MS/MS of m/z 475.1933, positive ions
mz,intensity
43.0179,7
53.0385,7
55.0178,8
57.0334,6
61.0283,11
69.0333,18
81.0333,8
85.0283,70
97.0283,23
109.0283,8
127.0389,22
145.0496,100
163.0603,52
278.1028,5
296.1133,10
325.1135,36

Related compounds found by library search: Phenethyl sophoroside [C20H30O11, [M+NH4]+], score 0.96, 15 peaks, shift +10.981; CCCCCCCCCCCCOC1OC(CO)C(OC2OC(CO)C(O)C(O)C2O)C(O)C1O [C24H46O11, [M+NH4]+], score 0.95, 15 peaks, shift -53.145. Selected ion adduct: [M+NH4]+. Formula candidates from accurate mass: C17H28ClN9S2 (-0.6 ppm), C20H27NO11 (+2.3 ppm), C16H32ClF4N3OS2 (-3.7 ppm), C19H28FN5O3S2 (-5.0 ppm); 119 CHNOPSFCl formulas within 5 ppm. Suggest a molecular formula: C20H27NO11. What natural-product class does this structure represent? Amino acids and Peptides / Amino acid glycosides / Cyanogenic glycosides. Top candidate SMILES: N#CC(OC1OC(COC2OC(CO)C(O)C(O)C2O)C(O)C(O)C1O)c1ccccc1. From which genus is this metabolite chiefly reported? Prunus. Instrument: Orbitrap ID-X, MSn scans merged into one pseudo-MS2. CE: NCE 15/20/40/60 merged.
